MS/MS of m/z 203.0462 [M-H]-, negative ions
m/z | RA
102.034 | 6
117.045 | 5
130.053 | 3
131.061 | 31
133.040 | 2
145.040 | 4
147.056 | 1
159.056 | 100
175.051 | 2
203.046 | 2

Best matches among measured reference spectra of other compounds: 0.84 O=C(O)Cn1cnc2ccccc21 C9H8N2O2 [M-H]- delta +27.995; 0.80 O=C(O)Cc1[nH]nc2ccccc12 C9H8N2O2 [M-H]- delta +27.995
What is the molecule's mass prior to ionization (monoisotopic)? 204.0535
Which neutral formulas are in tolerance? C10H8N2O3 (-0.1 ppm), C8H10F2N2S (+1.0 ppm), C6H12F3O2P (+3.8 ppm), C5H9ClN6O (+4.1 ppm), C5H11F3N2OS (-4.6 ppm); 6 CHNOPSFCl formulas within 5 ppm
What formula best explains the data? C10H8N2O3
Parent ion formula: C10H7N2O3-
Canonical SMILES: O=C(O)Cn1c(=O)cnc2ccccc21
Instrument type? Orbitrap ID-X
Which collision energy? stepped or merged NCE 15/20/60
